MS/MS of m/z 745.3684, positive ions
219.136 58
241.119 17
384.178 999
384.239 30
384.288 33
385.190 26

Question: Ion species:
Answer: [2M+Na]+
Question: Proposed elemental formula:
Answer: C20H27NO5
Question: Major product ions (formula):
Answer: 384.178 C20H27NNaO5+
Question: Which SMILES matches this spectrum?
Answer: COc1ccc(C2(C(=O)N3CCC(C(=O)O)C3)CCCCC2)cc1OC
Question: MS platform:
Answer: Bruker timsTOF Pro 2
Question: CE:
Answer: 60 eV
Question: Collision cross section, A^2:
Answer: 260.1
